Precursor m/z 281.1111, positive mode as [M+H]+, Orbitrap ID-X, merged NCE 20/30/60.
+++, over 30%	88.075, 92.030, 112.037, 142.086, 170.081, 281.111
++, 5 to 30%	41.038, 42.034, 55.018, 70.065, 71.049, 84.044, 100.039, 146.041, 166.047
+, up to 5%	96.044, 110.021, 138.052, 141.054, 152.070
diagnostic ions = 70.065 = pyrrolinium (proline/pyrrolidine immonium)
formula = C11H15F3N2O3
smiles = O=C1CC(C(=O)N2CC(CO)C2)CN1CC(F)(F)F
